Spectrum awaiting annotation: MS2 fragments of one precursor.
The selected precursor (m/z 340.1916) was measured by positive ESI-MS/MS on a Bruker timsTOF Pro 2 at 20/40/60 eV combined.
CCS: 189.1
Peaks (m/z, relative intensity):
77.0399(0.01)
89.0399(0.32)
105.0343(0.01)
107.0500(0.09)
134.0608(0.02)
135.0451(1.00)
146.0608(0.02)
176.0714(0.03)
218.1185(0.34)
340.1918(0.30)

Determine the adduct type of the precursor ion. [M+H]+
State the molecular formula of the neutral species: C21H25NO3
What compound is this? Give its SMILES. Cc1cccc(C)c1OC1CCN(C(=O)c2cccc(CO)c2)CC1
